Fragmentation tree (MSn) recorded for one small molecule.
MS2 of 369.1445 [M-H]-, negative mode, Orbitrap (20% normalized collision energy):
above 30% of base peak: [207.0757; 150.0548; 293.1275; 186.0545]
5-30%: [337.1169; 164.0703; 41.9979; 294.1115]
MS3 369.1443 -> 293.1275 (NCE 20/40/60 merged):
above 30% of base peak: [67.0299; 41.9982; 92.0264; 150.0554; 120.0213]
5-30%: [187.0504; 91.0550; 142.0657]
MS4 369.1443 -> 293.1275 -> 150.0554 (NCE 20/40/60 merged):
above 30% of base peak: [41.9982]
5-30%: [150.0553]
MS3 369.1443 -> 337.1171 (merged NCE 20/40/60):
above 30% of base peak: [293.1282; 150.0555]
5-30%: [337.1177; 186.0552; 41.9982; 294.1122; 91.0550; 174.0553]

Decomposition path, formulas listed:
C20H21N2O5- -(C2H4O3)-> C18H17N2O2- -(C10H9N)-> C8H8NO2-
C20H21N2O5- -(CH4O)-> C19H17N2O4-
1. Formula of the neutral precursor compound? C20H22N2O5
2. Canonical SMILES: COC(=O)C(Cc1ccccc1)NC(=O)CNC(=O)c1ccc(OC)cc1
